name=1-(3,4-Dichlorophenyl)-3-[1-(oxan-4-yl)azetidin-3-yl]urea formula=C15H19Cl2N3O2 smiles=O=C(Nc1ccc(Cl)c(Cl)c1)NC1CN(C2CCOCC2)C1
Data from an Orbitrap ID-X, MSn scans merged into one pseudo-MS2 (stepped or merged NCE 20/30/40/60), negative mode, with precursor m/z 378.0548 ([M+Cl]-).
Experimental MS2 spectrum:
LARGE, 30-100%:
159.9724 [C6H4Cl2N-] / 342.0777 [C15H18Cl2N3O2-]
MEDIUM, 5-30%:
123.9958 [C6H3ClN-] / 378.0540
